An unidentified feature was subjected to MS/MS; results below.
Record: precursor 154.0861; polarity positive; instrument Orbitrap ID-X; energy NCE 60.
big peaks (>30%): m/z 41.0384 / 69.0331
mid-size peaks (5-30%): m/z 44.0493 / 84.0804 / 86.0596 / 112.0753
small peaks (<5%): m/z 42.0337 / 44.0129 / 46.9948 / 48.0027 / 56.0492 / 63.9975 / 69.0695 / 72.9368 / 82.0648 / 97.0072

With [M+H-H2O]+ as the ion type, we get M = 154.0861 + 17.0033 = 171.0894.
A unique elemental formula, C8H13NO3, is obtained at 5 ppm (-0.9 ppm; RDBE 3).
Diagnostic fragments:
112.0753 C6H10NO+, loss of C2H2O
86.0596 C4H8NO+, loss of C4H4O
84.0804 C5H10N+, loss of C3H2O2
69.0331 C4H5O+, loss of C4H7NO
41.0384 C3H5+, loss of C5H7NO2
Here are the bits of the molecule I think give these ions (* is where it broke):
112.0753 *C(C)N1CCCC1=O
86.0596 *N1CCCC1=O
We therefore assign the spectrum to CC(CC(=O)O)N1CCCC1=O, a compound of formula C8H13NO3.
